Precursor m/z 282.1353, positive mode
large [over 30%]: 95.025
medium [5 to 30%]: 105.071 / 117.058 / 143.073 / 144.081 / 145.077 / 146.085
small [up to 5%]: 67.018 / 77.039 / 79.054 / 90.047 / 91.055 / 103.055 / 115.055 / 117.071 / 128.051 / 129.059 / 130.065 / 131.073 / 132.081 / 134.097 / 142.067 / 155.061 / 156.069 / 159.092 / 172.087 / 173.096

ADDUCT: [M+H]+
NEUTRAL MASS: 281.1277
CANDIDATE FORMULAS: C15H15N5O (+1.3 ppm), C11H20FNO6 (+2.0 ppm), C10H21FN3O3P (-8.7 ppm); 18 CHNOPSFCl formulas within 10 ppm
FORMULA: C15H15N5O
DIAGNOSTIC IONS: 77.039 = phenyl
NAME: N-[1-(2,4-dimethylphenyl)-1H-pyrazol-4-yl]-1H-pyrazole-3-carboxamide
SMILES: Cc1ccc(-n2cc(NC(=O)c3cc[nH]n3)cn2)c(C)c1
INSTRUMENT: Bruker timsTOF Pro 2
COLLISION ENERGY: 60 eV
CCS: 169.8
